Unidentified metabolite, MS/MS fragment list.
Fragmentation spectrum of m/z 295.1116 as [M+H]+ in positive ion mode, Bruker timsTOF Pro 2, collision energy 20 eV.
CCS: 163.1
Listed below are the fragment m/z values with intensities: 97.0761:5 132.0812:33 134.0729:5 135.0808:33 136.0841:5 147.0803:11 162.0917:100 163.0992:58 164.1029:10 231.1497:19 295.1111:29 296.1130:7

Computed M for [M+H]+: 295.1116 - 1.0073 = 294.1043
10 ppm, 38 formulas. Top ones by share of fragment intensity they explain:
C14H18N2O3S +1.7 ppm, 94%
C9H13F3N6O2 -3.0 ppm, 89%
C8H19N6O2PS +5.2 ppm, 96%
C6H14F4N6O3 -6.9 ppm, 89%
C7H18F3N4O3P -8.6 ppm, 89%
Tie-break: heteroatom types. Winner C14H18N2O3S (+1.7 ppm, RDBE 7); runner-up C8H19N6O2PS needs more element kinds.
Top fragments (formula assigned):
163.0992 C10H13NO+, loss of C4H6NO2S
162.0917 C10H12NO+, loss of C4H7NO2S
147.0803 C10H11O+, loss of C4H8N2O2S
135.0808 C9H11O+, loss of C5H8N2O2S
134.0729 C9H10O+, loss of C5H9N2O2S
132.0812 C9H10N+, loss of C5H9NO3S
Top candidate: 4-[(5-methoxy-1,2,3,4-tetrahydroisoquinolin-2-yl)sulfonyl]butanenitrile, C14H18N2O3S, SMILES COc1cccc2c1CCN(S(=O)(=O)CCCC#N)C2
